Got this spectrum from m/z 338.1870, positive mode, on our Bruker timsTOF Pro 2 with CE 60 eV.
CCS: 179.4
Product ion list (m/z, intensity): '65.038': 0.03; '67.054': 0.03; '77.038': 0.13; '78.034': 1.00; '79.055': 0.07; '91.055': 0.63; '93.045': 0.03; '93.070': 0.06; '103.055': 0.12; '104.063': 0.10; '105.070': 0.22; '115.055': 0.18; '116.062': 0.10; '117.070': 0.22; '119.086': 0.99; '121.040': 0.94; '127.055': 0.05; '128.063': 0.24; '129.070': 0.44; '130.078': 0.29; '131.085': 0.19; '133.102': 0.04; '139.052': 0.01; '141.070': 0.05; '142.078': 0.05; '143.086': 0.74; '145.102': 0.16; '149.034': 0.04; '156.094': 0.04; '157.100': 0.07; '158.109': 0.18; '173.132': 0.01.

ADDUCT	[M+H]+
NEUTRAL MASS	337.1790
PRECURSOR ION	C20H24N3O2+
FRAGMENTS	143.086 C11H11+, 130.078 C10H10+, 129.070 C10H9+, 128.063 C10H8+, 121.040 C6H5N2O+, 119.086 C9H11+, 91.055 C7H7+, 78.034 C5H4N+
DIAGNOSTIC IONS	91.055 = benzyl/tropylium
FORMULA	C20H23N3O2
RDBE	11
GROUPS	amide; benzene ring; pyridine; piperidine
SMILES	Cc1cccc(C2CCCCN2C(=O)c2ccc(C(N)=O)cn2)c1C
